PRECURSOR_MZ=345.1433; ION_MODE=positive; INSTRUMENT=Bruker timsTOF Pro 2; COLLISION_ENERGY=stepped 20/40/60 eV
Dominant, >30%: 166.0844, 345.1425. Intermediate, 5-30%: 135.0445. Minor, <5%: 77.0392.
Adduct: [M+H]+
Candidate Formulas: C16H19F3N2O3 (+3.6 ppm), C10H21FN4O8 (+4.9 ppm), C19H24N2S2 (-6.0 ppm); 69 CHNOPSFCl formulas within 10 ppm
Formula: C16H19F3N2O3
Fragments: 166.0844 C7H11F3N+; 135.0445 C8H7O2+
Name: N-[(1,3-dioxaindan-4-yl)methyl]-2-[4-(trifluoromethyl)piperidin-1-yl]acetamide
Smiles: O=C(CN1CCC(C(F)(F)F)CC1)NCc1cccc2c1OCO2
